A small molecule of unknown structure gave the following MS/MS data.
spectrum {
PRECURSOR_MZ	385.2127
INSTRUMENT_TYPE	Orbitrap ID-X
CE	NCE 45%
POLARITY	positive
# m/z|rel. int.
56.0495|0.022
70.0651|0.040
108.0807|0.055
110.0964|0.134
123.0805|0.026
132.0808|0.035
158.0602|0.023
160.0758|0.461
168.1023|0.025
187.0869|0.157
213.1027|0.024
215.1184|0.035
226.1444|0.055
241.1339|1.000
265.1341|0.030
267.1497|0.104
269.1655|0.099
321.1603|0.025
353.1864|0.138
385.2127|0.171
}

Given [M+H]+, one obtains M = 385.2127 - 1.0073 = 384.2054 Da.
5 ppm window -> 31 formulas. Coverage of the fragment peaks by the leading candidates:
C14H30ClFN6O3 +0.6 ppm, 64%
C13H30FN6O4P +1.1 ppm, 73%
C22H28N2O4 +1.3 ppm, 99%
C12H26F2N8O4 +2.4 ppm, 72%
Given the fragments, C22H28N2O4 is the most plausible formula (+1.3 ppm; RDBE 10).
Working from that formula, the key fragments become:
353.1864 C21H25N2O3+, loss of methanol (CH4O)
241.1339 C15H17N2O+, loss of C7H12O3
187.0869 C11H11N2O+, loss of C11H18O3
160.0758 C10H10NO+, loss of C12H19NO3
110.0964 C7H12N+, loss of C15H17NO4
Candidate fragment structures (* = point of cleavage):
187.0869 *C1N(*)CCC12C(=O)Nc1ccccc12
160.0758 *CCC1(*)C(=O)Nc2ccccc21
Structure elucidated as CCC1CN2CCC3(C(=O)Nc4ccccc43)C2CC1C(=COC)C(=O)OC; its formula is C22H28N2O4.
